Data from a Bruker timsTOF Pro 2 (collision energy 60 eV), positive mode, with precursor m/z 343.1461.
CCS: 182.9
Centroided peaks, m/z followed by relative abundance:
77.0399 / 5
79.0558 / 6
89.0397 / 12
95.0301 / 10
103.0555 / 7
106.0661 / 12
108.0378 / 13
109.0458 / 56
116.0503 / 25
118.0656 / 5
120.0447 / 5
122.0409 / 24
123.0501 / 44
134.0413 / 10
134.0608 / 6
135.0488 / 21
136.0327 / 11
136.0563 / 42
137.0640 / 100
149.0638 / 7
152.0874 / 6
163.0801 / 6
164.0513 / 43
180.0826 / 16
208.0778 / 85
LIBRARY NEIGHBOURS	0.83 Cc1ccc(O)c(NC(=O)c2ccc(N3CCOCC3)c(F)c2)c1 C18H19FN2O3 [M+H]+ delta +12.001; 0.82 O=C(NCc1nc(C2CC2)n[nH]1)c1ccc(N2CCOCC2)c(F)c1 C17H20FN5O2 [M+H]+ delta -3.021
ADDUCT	[M+H]+
CANDIDATE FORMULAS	C13H27ClN2O4S (+2.4 ppm), C19H19FN2O3 (+2.5 ppm), C12H24F2N4OS2 (+8.4 ppm); 65 CHNOPSFCl formulas within 10 ppm
FORMULA	C19H19FN2O3
FRAGMENTS	208.0778 C11H11FNO2+, 164.0513 C9H7FNO+, 137.0640 C8H8FN+, 123.0501 C7H6FN+, 109.0458 C7H6F+
DIAGNOSTIC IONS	109.0458 = fluorobenzyl
GROUPS	amide, aniline nitrogen, benzene ring, morpholine, aryl fluoride
SMILES	O=C(c1ccc(N2CCOCC2)c(F)c1)N1CCOc2ccccc21
